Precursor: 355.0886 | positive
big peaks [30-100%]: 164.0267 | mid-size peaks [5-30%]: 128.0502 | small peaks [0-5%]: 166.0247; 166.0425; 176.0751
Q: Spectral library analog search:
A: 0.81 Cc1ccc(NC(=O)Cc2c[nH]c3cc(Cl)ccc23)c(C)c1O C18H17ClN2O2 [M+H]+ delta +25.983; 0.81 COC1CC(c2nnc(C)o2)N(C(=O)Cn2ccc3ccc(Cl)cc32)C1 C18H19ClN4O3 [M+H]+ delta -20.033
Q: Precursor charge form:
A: [M+H]+
Q: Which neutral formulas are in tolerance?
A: C15H16F5O2P (+1.5 ppm), C13H22O7S2 (+1.8 ppm), C16H19ClN2O3S (+2.4 ppm), C14H15FN4O4S (+4.3 ppm), C19H15FN2O2S (-7.1 ppm); 128 CHNOPSFCl formulas within 10 ppm
Q: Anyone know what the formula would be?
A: C16H19ClN2O3S
Q: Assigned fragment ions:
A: 164.0267 C9H7ClN+, 128.0502 C9H6N+
Q: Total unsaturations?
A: 8
Q: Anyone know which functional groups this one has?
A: amide; sulfone; benzene ring; indole; pyrrolidine; aryl chloride
Q: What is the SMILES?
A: CS(=O)(=O)CC1CCN(C(=O)Cn2ccc3ccc(Cl)cc32)C1
Q: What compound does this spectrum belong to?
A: 2-(6-chloro-1H-indol-1-yl)-1-[3-(methanesulfonylmethyl)pyrrolidin-1-yl]ethan-1-one
Q: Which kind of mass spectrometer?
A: Bruker timsTOF Pro 2
Q: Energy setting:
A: 40 eV
Q: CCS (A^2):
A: 177.7
